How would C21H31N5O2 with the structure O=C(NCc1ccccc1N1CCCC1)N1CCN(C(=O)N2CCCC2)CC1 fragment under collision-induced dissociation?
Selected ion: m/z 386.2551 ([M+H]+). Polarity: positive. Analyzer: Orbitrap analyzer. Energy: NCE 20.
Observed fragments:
idx,mass,Relative intensity
1,386.2555,9
2,239.1501,5
3,203.1178,100
4,184.1443,25
5,160.1118,17
6,148.1118,10
